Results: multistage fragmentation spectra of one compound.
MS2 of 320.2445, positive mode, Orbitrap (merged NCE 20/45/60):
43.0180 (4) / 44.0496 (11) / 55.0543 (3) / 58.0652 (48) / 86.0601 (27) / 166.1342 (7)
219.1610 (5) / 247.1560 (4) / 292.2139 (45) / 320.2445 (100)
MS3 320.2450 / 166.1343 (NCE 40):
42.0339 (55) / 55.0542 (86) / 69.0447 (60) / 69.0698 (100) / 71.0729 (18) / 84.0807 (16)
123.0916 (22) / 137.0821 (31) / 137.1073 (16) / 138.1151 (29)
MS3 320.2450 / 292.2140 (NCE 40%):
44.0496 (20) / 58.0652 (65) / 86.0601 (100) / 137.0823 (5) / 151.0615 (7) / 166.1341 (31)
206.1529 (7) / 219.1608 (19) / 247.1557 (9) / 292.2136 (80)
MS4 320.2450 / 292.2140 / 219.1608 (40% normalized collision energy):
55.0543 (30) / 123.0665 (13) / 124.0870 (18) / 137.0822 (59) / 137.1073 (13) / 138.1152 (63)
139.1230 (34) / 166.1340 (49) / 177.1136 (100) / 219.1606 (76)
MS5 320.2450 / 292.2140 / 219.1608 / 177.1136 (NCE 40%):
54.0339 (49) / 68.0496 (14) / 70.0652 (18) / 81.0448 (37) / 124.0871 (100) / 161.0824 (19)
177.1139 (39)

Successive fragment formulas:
C17H30N5O+, minus C2H4 gives C15H26N5O+, minus C3H7NO gives C12H19N4+, minus C3H6 gives C9H13N4+
ADDUCT: [M+H]+
FORMULA: C17H29N5O
SMILES: CC1CC(C)CN(c2nnc(C3CCC3)n2CC(=O)N(C)C)C1
